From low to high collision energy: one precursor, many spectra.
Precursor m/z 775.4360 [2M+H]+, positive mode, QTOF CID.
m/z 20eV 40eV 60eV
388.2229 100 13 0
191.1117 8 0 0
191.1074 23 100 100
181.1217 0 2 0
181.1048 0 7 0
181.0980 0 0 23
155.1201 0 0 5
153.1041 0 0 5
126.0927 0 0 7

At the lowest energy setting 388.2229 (C21H30N3O4+) is the base peak; at the highest, 191.1074 (C12H15O2+) is.
1. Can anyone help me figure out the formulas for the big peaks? 388.2229 C21H30N3O4+, 191.1074 C12H15O2+, 181.0980 C9H13N2O2+
2. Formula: C21H29N3O4
3. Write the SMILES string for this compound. C=CCc1cc(CNC(=O)N2CCCC3C(=O)N(C)CC32)cc(OC)c1OC
